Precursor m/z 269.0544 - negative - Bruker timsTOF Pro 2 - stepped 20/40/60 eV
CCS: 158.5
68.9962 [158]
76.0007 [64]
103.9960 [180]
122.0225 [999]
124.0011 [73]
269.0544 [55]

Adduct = [M-H]-
Formula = C12H9F3N2O2
Precursor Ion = C12H8F3N2O2-
Fragments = 124.0011 C3HF3NO-, 76.0007 C2F2N-, 68.9962 CF3-
Name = 3-phenyl-N-(2,2,2-trifluoroethyl)-1,2-oxazole-5-carboxamide
Smiles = O=C(NCC(F)(F)F)c1cc(-c2ccccc2)no1
